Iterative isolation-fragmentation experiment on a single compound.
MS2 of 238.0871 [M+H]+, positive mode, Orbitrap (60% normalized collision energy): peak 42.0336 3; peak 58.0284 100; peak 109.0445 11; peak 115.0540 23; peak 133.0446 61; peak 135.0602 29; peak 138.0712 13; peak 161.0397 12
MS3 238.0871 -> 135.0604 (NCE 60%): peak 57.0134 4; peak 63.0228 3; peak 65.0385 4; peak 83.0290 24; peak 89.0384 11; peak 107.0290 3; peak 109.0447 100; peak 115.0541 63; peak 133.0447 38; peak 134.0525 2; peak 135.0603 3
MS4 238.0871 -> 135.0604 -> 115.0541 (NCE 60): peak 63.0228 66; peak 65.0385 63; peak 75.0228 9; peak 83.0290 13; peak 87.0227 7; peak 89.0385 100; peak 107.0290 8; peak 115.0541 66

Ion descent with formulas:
C12H13FNO3+ -(C3H5NO3)-> C9H8F+ -(FH)-> C9H7+
{"formula": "C12H12FNO3", "smiles": "CN1C(=O)CC(C(=O)O)C1c1ccc(F)cc1"}
